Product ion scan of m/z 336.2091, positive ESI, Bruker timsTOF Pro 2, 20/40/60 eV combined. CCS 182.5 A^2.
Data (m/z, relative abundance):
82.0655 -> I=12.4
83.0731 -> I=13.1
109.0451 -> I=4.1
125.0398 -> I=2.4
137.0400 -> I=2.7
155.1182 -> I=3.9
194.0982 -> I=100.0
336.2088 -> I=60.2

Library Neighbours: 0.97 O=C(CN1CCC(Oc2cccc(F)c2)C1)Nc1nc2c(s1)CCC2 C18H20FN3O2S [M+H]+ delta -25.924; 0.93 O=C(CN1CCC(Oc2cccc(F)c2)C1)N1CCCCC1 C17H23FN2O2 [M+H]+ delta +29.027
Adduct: [M+H]+
Formula: C18H26FN3O2
Fragments: 194.0982 C11H13FNO+, 155.1182 C8H15N2O+, 109.0451 C7H6F+, 83.0731 C5H9N+, 82.0655 C5H8N+
Smiles: CN1CCN(C(=O)CCN2CCC(Oc3cccc(F)c3)C2)CC1
